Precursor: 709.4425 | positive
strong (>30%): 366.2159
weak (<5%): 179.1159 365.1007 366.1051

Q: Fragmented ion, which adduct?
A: [2M+Na]+
Q: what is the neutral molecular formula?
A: C20H29N3O2
Q: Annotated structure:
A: C1CN(C(=O)C(C)C)CCN1C(=O)NC1CC(C)(c2ccccc2)C1
Q: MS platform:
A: Bruker timsTOF Pro 2
Q: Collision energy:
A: 60 eV
Q: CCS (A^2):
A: 260.5
